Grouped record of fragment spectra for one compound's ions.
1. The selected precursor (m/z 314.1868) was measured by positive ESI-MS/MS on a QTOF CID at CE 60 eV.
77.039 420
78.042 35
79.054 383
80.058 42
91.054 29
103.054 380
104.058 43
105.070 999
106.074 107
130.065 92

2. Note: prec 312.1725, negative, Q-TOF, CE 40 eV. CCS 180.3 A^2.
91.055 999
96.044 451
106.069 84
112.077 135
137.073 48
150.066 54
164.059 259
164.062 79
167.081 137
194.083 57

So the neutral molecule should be 313.1795 from 314.1868 as [M+H]+; 313.1798 from 312.1725 as [M-H]-.
Q: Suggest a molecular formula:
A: C18H23N3O2
Q: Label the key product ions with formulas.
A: from the [M-H]- precursor, 164.059 C8H8N2O2-, 137.073 C7H9N2O-, 106.069 C7H8N-, 96.044 C5H6NO-, 91.055 C7H7-
Q: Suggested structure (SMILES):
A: CCN(CCc1ccccc1)C(=O)Nc1c(C)noc1C1CC1
